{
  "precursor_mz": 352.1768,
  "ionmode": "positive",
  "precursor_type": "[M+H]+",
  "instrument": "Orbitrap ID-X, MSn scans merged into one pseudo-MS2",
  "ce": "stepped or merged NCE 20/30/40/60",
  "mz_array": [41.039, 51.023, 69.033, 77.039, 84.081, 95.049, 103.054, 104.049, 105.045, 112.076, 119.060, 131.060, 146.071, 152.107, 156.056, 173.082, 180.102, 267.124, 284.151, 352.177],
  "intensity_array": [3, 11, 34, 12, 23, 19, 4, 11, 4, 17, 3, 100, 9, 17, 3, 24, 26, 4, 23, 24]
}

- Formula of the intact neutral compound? C19H21N5O2
- Assigned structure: O=C(C1CC1)N1CCCC(c2nc(Cc3ccc4[nH]ncc4c3)no2)C1
